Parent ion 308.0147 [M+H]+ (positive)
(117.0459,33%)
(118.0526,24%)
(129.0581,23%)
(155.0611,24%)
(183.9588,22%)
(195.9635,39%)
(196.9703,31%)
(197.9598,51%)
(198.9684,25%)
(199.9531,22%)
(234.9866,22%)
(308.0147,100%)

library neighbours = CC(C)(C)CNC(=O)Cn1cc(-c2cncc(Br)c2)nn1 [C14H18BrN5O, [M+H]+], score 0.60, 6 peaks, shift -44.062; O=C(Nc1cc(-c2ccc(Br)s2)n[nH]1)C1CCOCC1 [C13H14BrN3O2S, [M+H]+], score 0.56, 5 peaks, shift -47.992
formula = C11H10BrN5O
smiles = Brc1cncc(-c2cn(C3(C(N)=O)CC3)nn2)c1
instrument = Bruker timsTOF Pro 2
collision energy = 20/40/60 eV combined
ccs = 166.3
